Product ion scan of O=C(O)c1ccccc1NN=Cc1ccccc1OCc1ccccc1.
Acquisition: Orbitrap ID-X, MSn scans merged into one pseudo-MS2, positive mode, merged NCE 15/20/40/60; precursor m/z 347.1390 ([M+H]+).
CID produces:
347.1387,15 "C21H19N2O3+" | 256.0839,8 "C14H12N2O3+" | 227.0938,37 | 208.0756,10 "C14H10NO+" | 197.1072,20 "C13H13N2+" | 197.0961,14 | 180.0807,11 "C13H10N+" | 178.0777,9 | 119.0490,24 "C8H7O+" | 106.0650,30 "C7H8N+" | 91.0540,100 "C7H7+" | 65.0385,23 "C5H5+"
